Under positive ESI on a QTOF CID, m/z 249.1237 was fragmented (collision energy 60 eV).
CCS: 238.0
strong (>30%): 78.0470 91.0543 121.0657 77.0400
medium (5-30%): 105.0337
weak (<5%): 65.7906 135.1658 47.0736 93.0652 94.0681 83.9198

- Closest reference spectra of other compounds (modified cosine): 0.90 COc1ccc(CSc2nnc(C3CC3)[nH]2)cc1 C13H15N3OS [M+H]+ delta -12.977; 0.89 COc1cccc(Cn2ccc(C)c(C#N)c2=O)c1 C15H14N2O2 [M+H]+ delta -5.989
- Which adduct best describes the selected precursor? [M+H]+
- Anyone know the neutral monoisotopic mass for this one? 248.1161
- Elemental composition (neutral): C13H16N2O3
- Identify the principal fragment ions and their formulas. 121.0657 C8H9O+, 105.0337 C7H5O+, 91.0543 C7H7+, 78.0470 C6H6+, 77.0400 C6H5+
- Proper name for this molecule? N-[(2,5-dimethoxyphenyl)methyl]-5-methyl-1,2-oxazol-3-amine
- In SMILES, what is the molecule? COc1ccc(OC)c(CNc2cc(C)on2)c1
